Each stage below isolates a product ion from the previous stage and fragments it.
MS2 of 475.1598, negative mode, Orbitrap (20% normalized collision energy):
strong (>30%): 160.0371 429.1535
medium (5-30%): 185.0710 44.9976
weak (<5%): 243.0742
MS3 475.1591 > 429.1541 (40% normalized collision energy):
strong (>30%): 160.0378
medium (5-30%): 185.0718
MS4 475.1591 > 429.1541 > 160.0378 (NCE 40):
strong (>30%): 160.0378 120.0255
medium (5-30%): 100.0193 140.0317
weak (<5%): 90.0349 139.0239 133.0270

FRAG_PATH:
C23H22F3N4O4- -(CH2O2)-> C22H20F3N4O2- -(C15H15N3O2)-> C7H5F3N-
How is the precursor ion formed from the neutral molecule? [M+HCOO]-. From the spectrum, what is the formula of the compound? C22H21F3N4O2. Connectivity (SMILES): Cc1ccc(-c2ccc(=O)n(CCCNC(=O)Nc3cccc(C(F)(F)F)c3)n2)cc1.
